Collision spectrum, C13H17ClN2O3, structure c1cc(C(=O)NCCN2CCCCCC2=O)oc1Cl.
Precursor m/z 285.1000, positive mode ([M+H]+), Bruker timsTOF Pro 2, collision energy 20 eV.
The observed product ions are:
285.101 [46%] C13H18ClN2O3+
267.090 [20%] C13H16ClN2O2+
183.114 [12%] C9H15N2O2+
172.017 [17%] C7H7ClNO2+
140.108 [100%] C8H14NO+
139.124 [10%] C8H15N2+
Collision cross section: 163.9
